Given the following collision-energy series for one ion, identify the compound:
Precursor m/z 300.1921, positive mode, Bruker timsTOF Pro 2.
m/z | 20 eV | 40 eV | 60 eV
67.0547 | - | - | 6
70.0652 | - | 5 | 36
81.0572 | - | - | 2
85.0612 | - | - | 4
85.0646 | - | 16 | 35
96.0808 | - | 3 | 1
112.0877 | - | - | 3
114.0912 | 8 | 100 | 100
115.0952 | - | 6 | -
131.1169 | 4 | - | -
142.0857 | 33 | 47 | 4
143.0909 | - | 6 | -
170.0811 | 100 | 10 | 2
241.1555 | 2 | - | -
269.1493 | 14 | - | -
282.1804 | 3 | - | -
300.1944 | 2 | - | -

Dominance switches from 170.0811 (C8H12NO3+) to 114.0912 (C6H12NO+) across the collision energy range.
{"adduct": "[M+H]+", "fragments": "269.1493 C13H21N2O4+, 170.0811 C8H12NO3+, 142.0857 C7H12NO2+, 114.0912 C6H12NO+, 85.0646 C5H9O+, 70.0652 C4H8N+", "formula": "C14H25N3O4", "smiles": "CNC(=O)C(C)(C)CNC(=O)CN1CCCCC(O)C1=O"}
